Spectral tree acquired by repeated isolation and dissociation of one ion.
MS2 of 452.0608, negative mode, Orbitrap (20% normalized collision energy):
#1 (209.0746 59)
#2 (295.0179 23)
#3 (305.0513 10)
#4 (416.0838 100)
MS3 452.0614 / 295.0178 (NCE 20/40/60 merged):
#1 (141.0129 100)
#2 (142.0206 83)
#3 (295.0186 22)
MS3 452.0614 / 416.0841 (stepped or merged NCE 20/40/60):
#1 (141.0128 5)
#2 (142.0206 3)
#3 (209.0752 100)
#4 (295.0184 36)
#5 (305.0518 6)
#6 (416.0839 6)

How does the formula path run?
C20H20Cl2N3O3S-, minus ClH gives C20H19ClN3O3S-
1. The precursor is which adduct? [M+Cl]-
2. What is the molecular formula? C20H20ClN3O3S
3. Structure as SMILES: CNC(=S)N(Cc1ccc(OC)cc1)C1CC(=O)N(c2ccc(Cl)cc2)C1=O
